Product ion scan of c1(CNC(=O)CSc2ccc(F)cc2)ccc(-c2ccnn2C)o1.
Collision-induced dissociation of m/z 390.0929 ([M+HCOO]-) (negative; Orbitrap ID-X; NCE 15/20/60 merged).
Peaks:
{344.087, 1.00} C17H15FN3O2S-
{127.002, 0.68} C6H4FS-
{44.998, 0.46}
{95.030, 0.11} C6H4F-
{141.017, 0.09} C7H6FS-
{184.023, 0.07}
{41.998, 0.06} CNO-
{310.100, 0.06}
{150.036, 0.04}
